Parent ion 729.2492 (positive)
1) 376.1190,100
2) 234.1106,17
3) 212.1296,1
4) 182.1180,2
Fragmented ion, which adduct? [2M+Na]+. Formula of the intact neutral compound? C17H23NO5S. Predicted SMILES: C1(C)COCCN1C(=O)C1(S(=O)(=O)c2ccccc2)CCOCC1. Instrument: Bruker timsTOF Pro 2. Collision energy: 20/40/60 eV combined. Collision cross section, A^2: 259.0.
